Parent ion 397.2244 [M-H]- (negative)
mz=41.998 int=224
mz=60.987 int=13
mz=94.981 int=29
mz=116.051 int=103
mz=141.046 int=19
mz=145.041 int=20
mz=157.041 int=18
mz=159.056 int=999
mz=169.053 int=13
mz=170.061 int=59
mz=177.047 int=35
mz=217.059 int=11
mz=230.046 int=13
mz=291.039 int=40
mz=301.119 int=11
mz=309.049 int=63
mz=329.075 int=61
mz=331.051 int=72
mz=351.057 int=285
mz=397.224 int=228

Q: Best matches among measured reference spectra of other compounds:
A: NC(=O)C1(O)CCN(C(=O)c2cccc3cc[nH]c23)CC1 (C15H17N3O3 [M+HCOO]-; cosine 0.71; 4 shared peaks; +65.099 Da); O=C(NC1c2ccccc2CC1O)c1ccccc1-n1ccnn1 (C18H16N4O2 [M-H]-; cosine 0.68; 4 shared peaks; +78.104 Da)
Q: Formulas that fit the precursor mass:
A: C22H30N4O3 (-0.3 ppm), C12H28F2N10O3 (+0.7 ppm), C22H38O2S2 (+0.9 ppm), C18H34F3N2O2P (+1.7 ppm), C19H31FN4O4 (-3.2 ppm); 30 CHNOPSFCl formulas within 5 ppm
Q: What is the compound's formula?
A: C22H30N4O3
Q: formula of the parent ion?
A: C22H29N4O3-
Q: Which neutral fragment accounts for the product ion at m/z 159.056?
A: C13H22N2O2
Q: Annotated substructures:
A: amide, alcohol, tertiary amine, benzene ring, indole, piperidine, pyrrolidine
Q: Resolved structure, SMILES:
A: CC1(O)CCN(C2CCN(C(=O)CCNC(=O)c3cc4ccccc4[nH]3)CC2)C1
Q: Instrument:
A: Orbitrap ID-X
Q: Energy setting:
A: NCE 20/30/60 merged
